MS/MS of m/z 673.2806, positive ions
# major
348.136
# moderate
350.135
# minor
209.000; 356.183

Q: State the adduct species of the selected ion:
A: [2M+Na]+
Q: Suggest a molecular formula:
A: C15H23N3O3S
Q: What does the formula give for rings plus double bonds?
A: 6
Q: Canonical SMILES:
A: CC(NC(=O)CS(=O)(=O)c1nccn1C)C1CC2CCC1C2
Q: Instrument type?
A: Bruker timsTOF Pro 2
Q: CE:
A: 40 eV
Q: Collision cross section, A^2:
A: 254.2
